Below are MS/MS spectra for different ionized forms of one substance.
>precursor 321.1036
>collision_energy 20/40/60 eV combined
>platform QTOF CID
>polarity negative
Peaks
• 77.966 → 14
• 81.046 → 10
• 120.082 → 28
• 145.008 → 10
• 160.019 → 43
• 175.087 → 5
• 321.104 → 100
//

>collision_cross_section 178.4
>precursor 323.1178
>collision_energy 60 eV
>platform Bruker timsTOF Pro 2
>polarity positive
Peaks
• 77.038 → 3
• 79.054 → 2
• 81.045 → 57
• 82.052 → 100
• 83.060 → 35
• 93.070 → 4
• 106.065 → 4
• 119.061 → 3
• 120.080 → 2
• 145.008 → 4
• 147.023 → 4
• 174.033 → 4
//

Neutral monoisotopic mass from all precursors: 322.1109 from 321.1036 as [M-H]-; 322.1105 from 323.1178 as [M+H]+.
Q: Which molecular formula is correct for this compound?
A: C14H18N4O3S
Q: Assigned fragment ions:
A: from the [M-H]- precursor, 160.019 C4H6N3O2S-; 145.008 C4H5N2O2S-; 120.082 C8H10N-; 81.046 C4H5N2-; 77.966 NO2S-
Q: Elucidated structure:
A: CCc1ccc(NC(=O)CNS(=O)(=O)c2cn(C)cn2)cc1
